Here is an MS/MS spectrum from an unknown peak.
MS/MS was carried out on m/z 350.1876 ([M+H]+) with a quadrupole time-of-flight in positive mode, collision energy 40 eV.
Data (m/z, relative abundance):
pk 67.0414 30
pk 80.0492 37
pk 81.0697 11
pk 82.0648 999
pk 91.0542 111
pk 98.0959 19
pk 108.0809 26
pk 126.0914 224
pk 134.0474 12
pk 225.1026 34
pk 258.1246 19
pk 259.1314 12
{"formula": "C21H23N3O2", "smiles": "c1ccc(COc2ccc(-c3noc(CCC4CCNC4)n3)cc2)cc1"}
